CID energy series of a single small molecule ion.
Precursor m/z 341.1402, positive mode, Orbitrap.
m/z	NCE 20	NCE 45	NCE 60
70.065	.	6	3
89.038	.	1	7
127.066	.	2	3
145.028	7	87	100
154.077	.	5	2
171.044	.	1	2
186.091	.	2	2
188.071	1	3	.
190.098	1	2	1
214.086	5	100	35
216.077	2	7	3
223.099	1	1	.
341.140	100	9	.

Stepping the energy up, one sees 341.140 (C18H18FN4O2+) lose its lead to 145.028 (C9H5O2+).
What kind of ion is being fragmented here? [M+H]+. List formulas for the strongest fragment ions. 214.086 C13H12NO2+; 145.028 C9H5O2+. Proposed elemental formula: C18H17FN4O2. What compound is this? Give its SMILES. Cc1ncnc(N2CCN(C(=O)c3cc4ccccc4o3)CC2)c1F.
